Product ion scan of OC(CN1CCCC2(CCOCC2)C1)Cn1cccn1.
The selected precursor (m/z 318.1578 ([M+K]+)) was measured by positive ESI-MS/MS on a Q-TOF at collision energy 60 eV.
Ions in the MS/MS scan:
strong (>30%): 96.0445 [C5H6NO+] 124.0632 [C6H8N2O+] 139.0874
medium (5-30%): 70.0646 [C4H8N+] 95.0366 [C5H5NO+] 111.0188 123.0543 [C6H7N2O+] 137.0719
weak (<5%): 67.0416 [C4H5N+] 78.0325 [C5H4N+] 80.0496 [C5H6N+] 94.0281 [C5H4NO+] 107.0352 [C6H5NO+] 109.0509 [C6H7NO+] 121.0753 [C7H9N2+] 125.0585 135.0556 [C7H7N2O+] 148.0620 [C8H8N2O+] 149.0718 163.0842 [C9H11N2O+]
